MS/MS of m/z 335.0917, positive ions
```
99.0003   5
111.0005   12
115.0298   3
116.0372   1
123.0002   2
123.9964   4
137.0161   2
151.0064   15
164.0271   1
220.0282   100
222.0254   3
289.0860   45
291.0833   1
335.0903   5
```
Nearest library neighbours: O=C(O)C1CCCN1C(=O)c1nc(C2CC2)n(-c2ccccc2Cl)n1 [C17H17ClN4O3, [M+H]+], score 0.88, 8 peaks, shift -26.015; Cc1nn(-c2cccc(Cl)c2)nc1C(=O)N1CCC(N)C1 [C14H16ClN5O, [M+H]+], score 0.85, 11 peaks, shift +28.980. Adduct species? [M+H]+. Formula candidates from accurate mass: C10H18ClF3N4OS (+0.7 ppm), C14H7FN10 (+1.5 ppm), C17H15FO6 (-2.5 ppm), C15H15ClN4O3 (+3.5 ppm), C15H20F2O2S2 (-8.5 ppm); 99 CHNOPSFCl formulas within 10 ppm. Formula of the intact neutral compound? C15H15ClN4O3. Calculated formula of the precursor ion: C15H16ClN4O3+. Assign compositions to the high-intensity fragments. 289.0860 C14H14ClN4O+; 220.0282 C10H7ClN3O+; 111.0005 C6H4Cl+. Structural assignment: Cc1nn(-c2cccc(Cl)c2)nc1C(=O)N1CCCC1C(=O)O. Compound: (2S)-1-[2-(3-chlorophenyl)-5-methyl-2H-1,2,3-triazole-4-carbonyl]pyrrolidine-2-carboxylic acid. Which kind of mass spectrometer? Bruker timsTOF Pro 2. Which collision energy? 20/40/60 eV combined. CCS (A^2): 178.8.
